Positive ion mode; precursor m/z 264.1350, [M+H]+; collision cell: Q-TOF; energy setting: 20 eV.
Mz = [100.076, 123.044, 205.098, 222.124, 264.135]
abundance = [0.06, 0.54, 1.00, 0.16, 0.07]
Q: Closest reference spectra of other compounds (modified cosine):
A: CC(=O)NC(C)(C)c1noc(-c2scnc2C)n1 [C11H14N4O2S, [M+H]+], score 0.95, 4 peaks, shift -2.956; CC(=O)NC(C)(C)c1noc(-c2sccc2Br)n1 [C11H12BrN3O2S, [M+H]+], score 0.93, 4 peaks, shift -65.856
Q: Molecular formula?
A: C13H17N3O3
Q: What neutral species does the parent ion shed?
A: C2H2O (ketene) to 222.124
Q: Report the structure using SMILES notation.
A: CCc1occc1-c1nc(C(C)(C)NC(C)=O)no1
